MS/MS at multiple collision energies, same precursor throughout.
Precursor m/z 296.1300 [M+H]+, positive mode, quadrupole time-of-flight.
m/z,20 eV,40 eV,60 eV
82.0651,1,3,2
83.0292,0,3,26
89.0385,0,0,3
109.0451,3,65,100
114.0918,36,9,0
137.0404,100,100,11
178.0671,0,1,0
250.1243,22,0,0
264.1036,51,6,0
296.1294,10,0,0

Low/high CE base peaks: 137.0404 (C8H6FO+) / 109.0451 (C7H6F+).
Formula	C15H18FNO4
Smiles	COCC1(C(=O)O)CCCN1C(=O)c1cc(F)ccc1C
